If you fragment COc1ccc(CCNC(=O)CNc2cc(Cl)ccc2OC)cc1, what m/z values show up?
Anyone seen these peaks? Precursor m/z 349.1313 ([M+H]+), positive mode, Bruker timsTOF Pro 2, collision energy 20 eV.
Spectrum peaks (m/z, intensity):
1) 170.0374,100 C8H9ClNO+
2) 135.0811,51 C9H11O+
3) 152.1077,39 C9H14NO+
4) 349.1319,28 C18H22ClN2O3+
5) 155.0137,3
Collision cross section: 177.6
